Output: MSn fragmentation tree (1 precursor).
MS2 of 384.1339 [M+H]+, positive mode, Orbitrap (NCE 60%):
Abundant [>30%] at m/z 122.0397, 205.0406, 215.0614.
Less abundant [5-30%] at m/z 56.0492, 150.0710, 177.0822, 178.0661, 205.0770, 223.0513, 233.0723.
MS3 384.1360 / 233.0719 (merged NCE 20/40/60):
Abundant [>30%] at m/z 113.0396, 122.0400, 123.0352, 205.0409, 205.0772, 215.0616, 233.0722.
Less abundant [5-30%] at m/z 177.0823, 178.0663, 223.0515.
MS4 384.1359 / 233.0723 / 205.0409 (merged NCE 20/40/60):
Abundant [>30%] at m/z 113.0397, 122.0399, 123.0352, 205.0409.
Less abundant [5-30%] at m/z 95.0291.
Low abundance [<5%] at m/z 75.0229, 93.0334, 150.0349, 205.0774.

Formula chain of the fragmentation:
C20H19FN3O4+, minus C8H9NO2 gives C12H10FN2O2+, minus C2H4 gives C10H6FN2O2+
1. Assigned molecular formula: C20H18FN3O4
2. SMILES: CCOc1cn(-c2ccc(F)cc2)nc1C(=O)Nc1ccc2c(c1)OCCO2
